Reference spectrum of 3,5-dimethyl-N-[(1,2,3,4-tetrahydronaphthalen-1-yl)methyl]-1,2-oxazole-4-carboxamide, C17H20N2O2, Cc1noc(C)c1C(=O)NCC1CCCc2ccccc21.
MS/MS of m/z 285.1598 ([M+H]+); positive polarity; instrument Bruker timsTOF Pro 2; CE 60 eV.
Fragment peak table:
strong (>30%): 91.055 [C7H7+] 105.071 [C8H9+] 115.055 [C9H7+] 117.071 [C9H9+] 128.063 [C10H8+] 129.071 [C10H9+] 130.078 [C10H10+]
medium (5-30%): 77.039 [C6H5+] 82.030 [C4H4NO+] 103.055 [C8H7+] 145.102 [C11H13+]
